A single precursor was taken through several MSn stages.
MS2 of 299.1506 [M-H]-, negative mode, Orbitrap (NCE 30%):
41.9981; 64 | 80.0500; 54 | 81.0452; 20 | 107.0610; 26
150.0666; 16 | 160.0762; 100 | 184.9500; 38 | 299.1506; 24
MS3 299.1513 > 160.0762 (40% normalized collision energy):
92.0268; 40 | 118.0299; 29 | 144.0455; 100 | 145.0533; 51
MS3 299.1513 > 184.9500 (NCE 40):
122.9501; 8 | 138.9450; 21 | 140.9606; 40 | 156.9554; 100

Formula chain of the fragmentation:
C16H19N4O2- -(C6H9N3O)-> C10H10NO-
- Which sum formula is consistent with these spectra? C16H20N4O2
- Best-matching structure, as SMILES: COc1cccc(N2CCN(C(=O)c3[nH]ncc3C)CC2)c1
